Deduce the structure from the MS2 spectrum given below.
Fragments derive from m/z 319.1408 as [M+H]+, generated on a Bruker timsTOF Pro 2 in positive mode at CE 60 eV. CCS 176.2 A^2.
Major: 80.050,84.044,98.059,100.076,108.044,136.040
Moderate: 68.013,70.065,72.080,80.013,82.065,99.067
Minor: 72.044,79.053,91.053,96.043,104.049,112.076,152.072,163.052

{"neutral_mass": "318.1328", "precursor_ion": "C15H19N4O4+", "diagnostic_ions": "100.076 = methylene-morpholinium", "formula": "C15H18N4O4", "rdbe": "9", "groups": "amide, morpholine", "smiles": "Cc1noc(C2C(C)OCCN2C(=O)c2cc(C3CC3)no2)n1"}
